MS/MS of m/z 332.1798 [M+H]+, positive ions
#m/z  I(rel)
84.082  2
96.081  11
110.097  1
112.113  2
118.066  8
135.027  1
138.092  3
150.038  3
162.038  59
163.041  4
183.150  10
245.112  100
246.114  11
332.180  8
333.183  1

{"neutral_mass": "331.1718", "formula": "C18H25N3OS", "smiles": "Cc1ccc2sc(CN3CCCCC3CC(=O)NCC)nc2c1", "instrument": "Bruker timsTOF Pro 2", "collision_energy": "stepped 20/40/60 eV", "ccs": "183.2"}
